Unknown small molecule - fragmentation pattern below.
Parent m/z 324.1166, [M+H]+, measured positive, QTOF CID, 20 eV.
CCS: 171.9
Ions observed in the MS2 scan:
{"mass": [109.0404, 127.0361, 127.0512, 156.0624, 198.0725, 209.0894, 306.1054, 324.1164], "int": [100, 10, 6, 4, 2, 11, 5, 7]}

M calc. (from [M+H]+): 324.1166 - 1.0073 = 323.1093 Da
Elemental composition C15H15F2N3O3 (+3.6 ppm, RDBE 9), picked from 54 formulas within 10 ppm.
Peak-by-peak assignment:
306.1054 C15H14F2N3O2+, loss of water (H2O)
156.0624 C8H8F2N+, loss of C7H8N2O3
127.0361 C7H5F2+, loss of C8H11N3O3
Solution: 3-{N-[(3,4-difluorophenyl)methyl]-1-(1-methyl-1H-pyrazol-4-yl)formamido}propanoic acid (C15H15F2N3O3), SMILES Cn1cc(C(=O)N(CCC(=O)O)Cc2ccc(F)c(F)c2)cn1.
